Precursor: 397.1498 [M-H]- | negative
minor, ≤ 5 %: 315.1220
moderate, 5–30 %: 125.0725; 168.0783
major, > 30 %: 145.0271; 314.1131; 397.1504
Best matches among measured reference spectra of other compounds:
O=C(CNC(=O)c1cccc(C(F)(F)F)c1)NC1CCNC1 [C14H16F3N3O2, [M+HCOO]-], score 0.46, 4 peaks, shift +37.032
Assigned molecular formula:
C18H21F3N4O3
Translate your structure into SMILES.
O=C(CN1CCN(C(=O)c2ccccc2C(F)(F)F)CC1)NC(=O)NC1CC1
Instrument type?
Bruker timsTOF Pro 2
Which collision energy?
stepped 20/40/60 eV
Collision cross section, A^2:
190.5
